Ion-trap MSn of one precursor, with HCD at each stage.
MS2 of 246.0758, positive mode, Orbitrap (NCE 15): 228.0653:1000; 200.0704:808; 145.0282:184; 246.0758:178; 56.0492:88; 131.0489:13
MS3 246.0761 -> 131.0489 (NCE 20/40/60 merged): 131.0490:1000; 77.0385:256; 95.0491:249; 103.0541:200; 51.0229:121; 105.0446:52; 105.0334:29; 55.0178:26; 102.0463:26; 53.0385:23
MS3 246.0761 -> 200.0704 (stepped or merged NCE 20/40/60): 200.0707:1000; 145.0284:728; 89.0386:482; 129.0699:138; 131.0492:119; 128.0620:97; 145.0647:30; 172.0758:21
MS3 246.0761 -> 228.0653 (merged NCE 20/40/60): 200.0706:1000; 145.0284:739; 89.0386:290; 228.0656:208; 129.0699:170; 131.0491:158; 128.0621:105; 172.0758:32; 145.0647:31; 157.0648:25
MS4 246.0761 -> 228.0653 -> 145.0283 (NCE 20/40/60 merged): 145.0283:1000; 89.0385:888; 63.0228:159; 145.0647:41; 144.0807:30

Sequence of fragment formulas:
C13H12NO4+ -(CH2O2)-> C12H10NO2+
C13H12NO4+ -(H2O)-> C13H10NO3+ -(C4H5NO)-> C9H5O2+
1. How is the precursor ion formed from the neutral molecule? [M+H]+
2. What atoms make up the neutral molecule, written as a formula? C13H11NO4
3. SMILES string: O=C(NC1(C(=O)O)CC1)c1cc2ccccc2o1
